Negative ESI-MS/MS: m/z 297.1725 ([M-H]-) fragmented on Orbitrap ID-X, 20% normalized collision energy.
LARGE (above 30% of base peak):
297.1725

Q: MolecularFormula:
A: C17H22N4O
